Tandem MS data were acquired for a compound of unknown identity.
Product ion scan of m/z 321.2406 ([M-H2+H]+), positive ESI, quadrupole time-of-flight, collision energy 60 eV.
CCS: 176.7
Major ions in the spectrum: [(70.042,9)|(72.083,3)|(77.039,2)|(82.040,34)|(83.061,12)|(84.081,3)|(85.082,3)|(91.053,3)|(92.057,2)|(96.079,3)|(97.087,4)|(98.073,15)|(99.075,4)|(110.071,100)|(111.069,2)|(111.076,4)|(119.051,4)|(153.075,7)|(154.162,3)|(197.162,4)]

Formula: C16H30N6O
Smiles: CCn1cnnc1CNC(=O)NCC(CC(C)C)N1CCCC1
